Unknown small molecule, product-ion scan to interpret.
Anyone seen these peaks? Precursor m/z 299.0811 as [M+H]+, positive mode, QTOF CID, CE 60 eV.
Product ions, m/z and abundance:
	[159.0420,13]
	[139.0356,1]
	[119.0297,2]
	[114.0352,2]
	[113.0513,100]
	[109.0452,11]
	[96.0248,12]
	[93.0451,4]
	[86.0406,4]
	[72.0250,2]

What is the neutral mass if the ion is [M+H]+? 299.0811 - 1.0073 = 298.0738 Da.
Formula: C14H10F4N2O, +3.0 ppm, RDBE 9 (one of 54 candidates at 10 ppm).
Fragment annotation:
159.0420 C8H6F3+, loss of C6H5FN2O
113.0513 C5H6FN2+, loss of C9H5F3O
109.0452 C7H6F+, loss of C7H5F3N2O
96.0248 C5H3FN+, loss of C9H8F3NO
93.0451 C5H5N2+, loss of C9H6F4O
Structure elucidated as O=C(Cc1cccc(C(F)(F)F)c1)Nc1ccncc1F; its formula is C14H10F4N2O.
